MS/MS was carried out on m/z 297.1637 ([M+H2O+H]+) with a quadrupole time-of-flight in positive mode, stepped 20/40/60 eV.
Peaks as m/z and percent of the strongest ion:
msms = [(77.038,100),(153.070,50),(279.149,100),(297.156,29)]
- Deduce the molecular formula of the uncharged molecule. C15H22N2OS
- Which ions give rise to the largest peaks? 77.038 C6H5+
- Are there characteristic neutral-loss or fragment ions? 77.038 = phenyl
- Which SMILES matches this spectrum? CC(C)SCc1cccc(NC(=O)C2CCNC2)c1
- Putative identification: N-{3-[(propan-2-ylsulfanyl)methyl]phenyl}pyrrolidine-3-carboxamide
